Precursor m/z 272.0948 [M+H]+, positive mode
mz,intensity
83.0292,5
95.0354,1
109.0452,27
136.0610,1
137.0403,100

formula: C13H10FN5O
fragments: 137.0403 C8H6FO+, 109.0452 C7H6F+
groups: amide; benzene ring; pyrimidine; aryl fluoride
smiles: n12ncnc1nccc2NC(=O)c1ccc(C)cc1F
name: 2-fluoro-4-methyl-N-{[1,2,4]triazolo[1,5-a]pyrimidin-7-yl}benzamide
instrument: Bruker timsTOF Pro 2
collision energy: 40 eV
ccs: 158.4
